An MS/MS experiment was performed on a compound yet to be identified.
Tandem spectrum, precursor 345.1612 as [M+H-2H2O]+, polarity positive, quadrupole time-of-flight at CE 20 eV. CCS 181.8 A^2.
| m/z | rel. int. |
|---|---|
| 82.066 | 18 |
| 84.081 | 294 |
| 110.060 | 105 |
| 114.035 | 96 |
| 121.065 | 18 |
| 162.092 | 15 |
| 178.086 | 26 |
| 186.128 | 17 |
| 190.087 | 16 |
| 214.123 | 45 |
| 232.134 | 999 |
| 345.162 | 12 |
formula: C22H24N2O4
smiles: O=C(O)c1ccc(CCC(=O)N2CCCN(C(=O)c3ccccc3)CC2)cc1
